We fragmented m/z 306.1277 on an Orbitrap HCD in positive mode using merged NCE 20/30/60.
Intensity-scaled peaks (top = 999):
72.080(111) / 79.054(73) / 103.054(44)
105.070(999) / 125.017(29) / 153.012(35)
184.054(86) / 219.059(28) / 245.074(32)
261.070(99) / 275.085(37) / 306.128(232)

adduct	[M+H]+
formula	C15H19N3O2S
smiles	CNC(=O)Cn1c(CO)cnc1SCc1ccccc1C
